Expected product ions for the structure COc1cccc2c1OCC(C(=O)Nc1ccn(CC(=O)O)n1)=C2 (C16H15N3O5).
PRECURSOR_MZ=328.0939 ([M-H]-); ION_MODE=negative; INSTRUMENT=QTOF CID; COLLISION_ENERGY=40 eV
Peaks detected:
mz_values <- c(103.0553, 108.0212, 121.0400, 133.0660, 145.0294, 146.0375, 148.0517, 161.0610, 199.0633, 211.0524, 225.0299, 225.0683, 239.0458, 241.0621, 254.0571, 268.0726)
intensity_values <- c(13, 16, 11, 9, 6, 100, 11, 75, 6, 5, 11, 7, 7, 8, 9, 10)
CCS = 180.0
